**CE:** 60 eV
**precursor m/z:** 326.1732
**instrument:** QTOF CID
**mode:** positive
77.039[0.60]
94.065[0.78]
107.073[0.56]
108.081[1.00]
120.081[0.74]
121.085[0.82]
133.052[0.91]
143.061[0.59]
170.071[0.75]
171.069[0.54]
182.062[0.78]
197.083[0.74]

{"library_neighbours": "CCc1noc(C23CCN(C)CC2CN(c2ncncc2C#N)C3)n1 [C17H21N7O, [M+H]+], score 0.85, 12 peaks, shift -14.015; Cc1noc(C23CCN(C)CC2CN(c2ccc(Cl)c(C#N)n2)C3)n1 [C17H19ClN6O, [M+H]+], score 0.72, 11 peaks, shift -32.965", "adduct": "[M+H]+", "formula": "C16H19N7O", "precursor_ion": "C16H20N7O+", "fragments": "170.071 C10H8N3+; 133.052 C6H5N4+; 120.081 C8H10N+; 108.081 C7H10N+; 94.065 C6H8N+", "groups": "tertiary amine; nitrile; piperidine; pyrrolidine; pyrimidine", "smiles": "Cc1noc(C23CCN(C)CC2CN(c2ncncc2C#N)C3)n1"}
